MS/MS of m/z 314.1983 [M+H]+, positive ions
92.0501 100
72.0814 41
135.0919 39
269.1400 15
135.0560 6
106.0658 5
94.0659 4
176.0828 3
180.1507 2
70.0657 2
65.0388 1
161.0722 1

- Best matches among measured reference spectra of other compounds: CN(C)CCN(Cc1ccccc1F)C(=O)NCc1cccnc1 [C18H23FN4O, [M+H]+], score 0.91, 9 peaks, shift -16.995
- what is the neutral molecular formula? C17H23N5O
- Write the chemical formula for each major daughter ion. 269.1400 C15H17N4O+; 176.0828 C9H10N3O+; 135.0919 C8H11N2+; 135.0560 C7H7N2O+; 106.0658 C7H8N+; 94.0659 C6H8N+; 92.0501 C6H6N+; 72.0814 C4H10N+
- Best-matching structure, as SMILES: c1(CNC(=O)N(CCN(C)C)Cc2cccnc2)cccnc1
- Instrument: Bruker timsTOF Pro 2
- Energy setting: 40 eV
- Collision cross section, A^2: 175.8
